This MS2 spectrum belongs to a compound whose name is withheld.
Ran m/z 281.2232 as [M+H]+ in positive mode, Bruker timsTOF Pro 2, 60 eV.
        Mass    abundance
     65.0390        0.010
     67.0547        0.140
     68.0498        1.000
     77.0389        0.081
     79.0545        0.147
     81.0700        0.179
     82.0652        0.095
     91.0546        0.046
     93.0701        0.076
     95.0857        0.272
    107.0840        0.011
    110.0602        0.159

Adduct [M+H]+ -> M = 281.2232 - 1.0073 = 280.2159 Da
Accurate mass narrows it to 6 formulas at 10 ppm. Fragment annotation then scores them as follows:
C9H28N8S +0.6 ppm, 0%
C16H28N2O2 +3.0 ppm, 100%
C11H29ClN6 +6.1 ppm, 0%
C11H26F2N6 -9.9 ppm, 0%
Looks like C16H28N2O2 is the answer: fragments fit, +3.0 ppm, RDBE 4.
Here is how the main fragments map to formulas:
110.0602 C6H8NO+, loss of C10H21NO
95.0857 C7H11+, loss of C9H18N2O2
82.0652 C5H8N+, loss of C11H21NO2
81.0700 C6H9+, loss of C10H20N2O2
79.0545 C6H7+, loss of C10H22N2O2
68.0498 C4H6N+, loss of C12H23NO2
67.0547 C5H7+, loss of C11H22N2O2
Substructure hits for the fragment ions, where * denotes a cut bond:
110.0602 *Cc1c(C)noc1C
81.0700 *C(C)CC(*)(C)C
67.0547 *CC(C)(C)C*
The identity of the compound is C(O)C1(NCc2c(C)noc2C)CC(C)CC(C)(C)C1, formula C16H28N2O2.
